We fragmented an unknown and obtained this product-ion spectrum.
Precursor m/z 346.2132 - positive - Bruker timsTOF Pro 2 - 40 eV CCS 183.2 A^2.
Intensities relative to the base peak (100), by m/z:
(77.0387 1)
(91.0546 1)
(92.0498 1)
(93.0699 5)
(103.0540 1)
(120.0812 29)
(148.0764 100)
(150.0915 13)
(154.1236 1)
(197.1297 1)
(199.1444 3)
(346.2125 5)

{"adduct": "[M+H]+", "formula": "C19H27N3O3", "smiles": "CCc1ccc(C(=O)N2CCC(C3CCC(C(N)=O)O3)CC2)c(C)n1"}
